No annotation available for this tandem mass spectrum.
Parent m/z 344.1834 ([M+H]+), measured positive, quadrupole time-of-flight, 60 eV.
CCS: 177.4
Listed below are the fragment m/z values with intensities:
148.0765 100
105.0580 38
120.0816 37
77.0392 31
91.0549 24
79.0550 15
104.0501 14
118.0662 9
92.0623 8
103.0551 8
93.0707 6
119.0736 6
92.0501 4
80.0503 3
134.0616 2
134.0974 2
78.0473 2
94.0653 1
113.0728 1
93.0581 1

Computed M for [M+H]+: 344.1834 - 1.0073 = 343.1761
Formula: C16H21N7O2, +1.3 ppm, RDBE 10 (one of 41 candidates at 10 ppm).
Going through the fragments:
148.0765 C9H10NO+, loss of C7H12N6O
120.0816 C8H10N+, loss of C8H12N6O2
118.0662 C8H8N+, loss of C8H14N6O2
105.0580 C7H7N+, loss of C9H15N6O2
104.0501 C7H6N+, loss of C9H16N6O2
103.0551 C8H7+, loss of C8H15N7O2
91.0549 C7H7+, loss of C9H15N7O2
79.0550 C6H7+, loss of C10H15N7O2
77.0392 C6H5+, loss of C10H17N7O2; phenyl
Structure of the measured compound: 1-{4-[4-(dimethylamino)benzoyl]piperazin-1-yl}-2-(1H-1,2,3,4-tetrazol-1-yl)ethan-1-one, C16H21N7O2, CN(C)c1ccc(C(=O)N2CCN(C(=O)Cn3cnnn3)CC2)cc1.
